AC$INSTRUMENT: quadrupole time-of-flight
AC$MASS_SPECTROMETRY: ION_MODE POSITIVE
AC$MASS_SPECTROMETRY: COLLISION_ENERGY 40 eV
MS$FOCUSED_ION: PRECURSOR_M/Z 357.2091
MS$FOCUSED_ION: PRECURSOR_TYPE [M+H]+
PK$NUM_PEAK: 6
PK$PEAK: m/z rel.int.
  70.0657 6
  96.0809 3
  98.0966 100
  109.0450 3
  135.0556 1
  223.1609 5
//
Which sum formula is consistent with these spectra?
C20H25FN4O
Proposed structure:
CN1CCC(N(Cc2ccccc2F)C(=O)NCc2ccncc2)CC1
Compound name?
3-[(2-fluorophenyl)methyl]-3-(1-methylpiperidin-4-yl)-1-[(pyridin-4-yl)methyl]urea
